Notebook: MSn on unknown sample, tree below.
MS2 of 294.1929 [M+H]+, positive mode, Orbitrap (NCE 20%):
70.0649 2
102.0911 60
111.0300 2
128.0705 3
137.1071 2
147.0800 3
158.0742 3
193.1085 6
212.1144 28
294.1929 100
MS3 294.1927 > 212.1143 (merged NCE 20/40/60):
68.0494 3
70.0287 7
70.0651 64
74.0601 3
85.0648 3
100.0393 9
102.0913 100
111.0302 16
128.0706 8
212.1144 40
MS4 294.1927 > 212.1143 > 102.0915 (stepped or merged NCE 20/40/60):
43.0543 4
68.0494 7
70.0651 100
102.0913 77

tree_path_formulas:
C14H24N5O2+ -(C6H10)-> C8H14N5O2+ -(C3H2N4O)-> C5H12NO+
Elemental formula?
C14H23N5O2
Tentative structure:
COC1CCN(C(=O)Nc2ncn(C3CCCCC3)n2)C1
